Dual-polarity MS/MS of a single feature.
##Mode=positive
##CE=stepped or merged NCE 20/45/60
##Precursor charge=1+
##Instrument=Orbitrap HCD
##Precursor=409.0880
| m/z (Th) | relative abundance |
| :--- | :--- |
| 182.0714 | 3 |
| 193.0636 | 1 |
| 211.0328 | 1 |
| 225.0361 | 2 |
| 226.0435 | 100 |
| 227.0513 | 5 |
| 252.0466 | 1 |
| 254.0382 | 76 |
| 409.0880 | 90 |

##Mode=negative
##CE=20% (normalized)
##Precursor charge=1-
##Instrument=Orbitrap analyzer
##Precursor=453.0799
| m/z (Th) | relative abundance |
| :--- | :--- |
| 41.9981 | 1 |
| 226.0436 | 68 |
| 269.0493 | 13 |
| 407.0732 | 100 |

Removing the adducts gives 408.0807 from 409.0880 as [M+H]+; 408.0817 from 453.0799 as [M+HCOO]-.
Give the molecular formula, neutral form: C21H17ClN4OS
What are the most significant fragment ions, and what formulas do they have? from the [M+H]+ precursor, 254.0382 C13H8N3OS+; 226.0435 C12H8N3S+
Translate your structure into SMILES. Nc1c(C(=O)NCCc2ccc(Cl)cc2)sc2nc(-c3ccncc3)ccc12
Name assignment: 3-amino-N-[2-(4-chlorophenyl)ethyl]-6-pyridin-4-ylthieno[2,3-b]pyridine-2-carboxamide
